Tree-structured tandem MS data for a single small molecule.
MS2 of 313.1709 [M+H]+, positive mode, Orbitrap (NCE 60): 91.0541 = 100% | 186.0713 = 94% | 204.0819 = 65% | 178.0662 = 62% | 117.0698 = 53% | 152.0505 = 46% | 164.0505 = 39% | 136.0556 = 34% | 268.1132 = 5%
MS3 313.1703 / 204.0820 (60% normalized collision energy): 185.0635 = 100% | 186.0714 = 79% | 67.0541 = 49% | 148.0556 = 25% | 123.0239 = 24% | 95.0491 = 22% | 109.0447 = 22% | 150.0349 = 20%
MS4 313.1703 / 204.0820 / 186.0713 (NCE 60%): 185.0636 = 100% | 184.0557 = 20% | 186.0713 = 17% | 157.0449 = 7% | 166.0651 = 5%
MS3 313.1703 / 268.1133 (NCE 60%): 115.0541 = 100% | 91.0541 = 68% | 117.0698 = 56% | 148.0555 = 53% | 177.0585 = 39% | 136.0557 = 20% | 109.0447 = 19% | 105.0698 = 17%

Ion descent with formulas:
C19H22FN2O+, minus C7H11N gives C12H11FNO+, minus H2O gives C12H9FN+
C19H22FN2O+, minus C2H7N gives C17H15FNO+
Question: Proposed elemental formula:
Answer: C19H21FN2O
Question: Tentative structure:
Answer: NC(=O)c1c(F)cccc1N1CCC(Cc2ccccc2)CC1
